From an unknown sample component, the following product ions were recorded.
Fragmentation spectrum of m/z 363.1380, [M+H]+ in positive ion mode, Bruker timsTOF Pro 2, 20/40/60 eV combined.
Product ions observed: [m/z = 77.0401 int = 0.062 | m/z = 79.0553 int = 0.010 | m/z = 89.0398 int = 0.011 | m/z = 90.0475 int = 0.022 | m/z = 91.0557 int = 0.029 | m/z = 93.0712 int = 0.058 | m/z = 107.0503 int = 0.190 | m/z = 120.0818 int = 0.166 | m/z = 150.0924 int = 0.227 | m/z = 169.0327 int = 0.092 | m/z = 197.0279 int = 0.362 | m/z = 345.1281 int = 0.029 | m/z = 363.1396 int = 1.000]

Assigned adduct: [M+H]+. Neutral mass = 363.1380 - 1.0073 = 362.1307 Da.
Mass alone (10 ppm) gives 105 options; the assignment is C18H22N2O4S, error +1.9 ppm, RDBE 9.
Proposed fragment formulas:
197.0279 C9H9O3S+, loss of C9H14N2O
169.0327 C8H9O2S+, loss of C10H14N2O2
150.0924 C9H12NO+, loss of C9H11NO3S
120.0818 C8H10N+, loss of C10H13NO4S
107.0503 C7H7O+, loss of C11H16N2O3S
93.0712 C7H9+, loss of C11H14N2O4S
77.0401 C6H5+, loss of C12H18N2O4S; phenyl
Substructure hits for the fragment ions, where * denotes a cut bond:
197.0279 *C(=O)c1cc(S(C)(=O)=O)ccc1C
169.0327 *c1cc(S(C)(=O)=O)ccc1C
150.0924 *Cc1ncc(C)c(OC)c1C
120.0818 *Cc1ncc(C)c(*)c1C
Assigned: 5-methanesulfonyl-N-[(4-methoxy-3,5-dimethylpyridin-2-yl)methyl]-2-methylbenzamide / C18H22N2O4S / COc1c(C)cnc(CNC(=O)c2cc(S(C)(=O)=O)ccc2C)c1C
